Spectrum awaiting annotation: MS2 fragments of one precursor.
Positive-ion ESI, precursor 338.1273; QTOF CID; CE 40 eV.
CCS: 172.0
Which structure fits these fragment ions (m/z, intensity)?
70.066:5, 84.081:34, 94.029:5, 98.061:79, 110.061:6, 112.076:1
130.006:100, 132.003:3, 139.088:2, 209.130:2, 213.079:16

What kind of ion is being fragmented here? [M+H]+. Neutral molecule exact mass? 337.1193. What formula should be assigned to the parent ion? C16H21ClN3O3+. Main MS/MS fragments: 213.079 C10H14ClN2O+, 130.006 C5H5ClNO+, 110.061 C6H8NO+, 98.061 C5H8NO+, 94.029 C5H4NO+, 84.081 C5H10N+, 70.066 C4H8N+. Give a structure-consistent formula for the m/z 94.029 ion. C5H4NO+. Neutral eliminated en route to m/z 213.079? C6H7NO2. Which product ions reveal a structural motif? 84.081 = tetrahydropyridinium (piperidine type). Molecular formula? C16H20ClN3O3. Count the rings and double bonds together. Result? 8. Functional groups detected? amide, lactam, pyridine, piperidine, aryl chloride. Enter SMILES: O=C1CCCC(C(=O)N2CCC(Oc3cncc(Cl)c3)CC2)N1. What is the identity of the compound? 6-{4-[(5-chloropyridin-3-yl)oxy]piperidine-1-carbonyl}piperidin-2-one.
